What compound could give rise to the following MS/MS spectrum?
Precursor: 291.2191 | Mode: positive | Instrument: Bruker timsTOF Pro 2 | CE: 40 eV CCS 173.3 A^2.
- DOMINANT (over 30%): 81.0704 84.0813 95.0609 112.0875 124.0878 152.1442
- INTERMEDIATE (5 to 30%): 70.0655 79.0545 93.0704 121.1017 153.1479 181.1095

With [M+H]+ as the ion type, we get M = 291.2191 - 1.0073 = 290.2118.
8 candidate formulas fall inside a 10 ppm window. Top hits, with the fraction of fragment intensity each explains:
C13H27FN4O2 +0.1 ppm, 72%
C14H31N2O2P -1.7 ppm, 56%
C16H26N4O +4.0 ppm, 98%
C13H30N4OS -7.6 ppm, 72%
C9H23FN10 +9.3 ppm, 73%
The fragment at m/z 152.1442 argues against C9H23FN10, since only C16H26N4O gives a fit, namely C10H18N+.
Fragment-based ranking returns C16H26N4O; error = +4.0 ppm, RDBE = 6.
Top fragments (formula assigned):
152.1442 C10H18N+, loss of C6H9N3O
124.0878 C6H10N3+, loss of C10H17NO
121.1017 C9H13+, loss of C7H14N4O
112.0875 C5H10N3+, loss of C11H17NO
95.0609 C5H7N2+, loss of C11H20N2O
93.0704 C7H9+, loss of C9H18N4O
84.0813 C5H10N+, loss of C11H17N3O
81.0704 C6H9+, loss of C10H18N4O
79.0545 C6H7+, loss of C10H20N4O
Observed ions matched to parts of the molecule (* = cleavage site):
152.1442 *CN1CCCC1C1CCCC1
121.1017 *CCCC(*)C1CCCC1
112.0875 *Nc1c(C)n[nH]c1C
95.0609 *c1c(C)n[nH]c1C
With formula C16H26N4O, the structure that explains the spectrum is Cc1n[nH]c(C)c1NC(=O)CN1CCCC1C1CCCC1.
Because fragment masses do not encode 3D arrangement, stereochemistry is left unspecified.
